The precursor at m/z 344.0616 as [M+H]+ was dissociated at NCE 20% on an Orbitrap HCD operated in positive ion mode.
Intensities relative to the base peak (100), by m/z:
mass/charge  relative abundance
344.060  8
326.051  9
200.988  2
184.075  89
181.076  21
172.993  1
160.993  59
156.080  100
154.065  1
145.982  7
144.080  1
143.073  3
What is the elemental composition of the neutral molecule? C17H14ClN3OS. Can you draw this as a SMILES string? O=C(CNc1cccc2ccccc12)NN=Cc1ccc(Cl)s1.
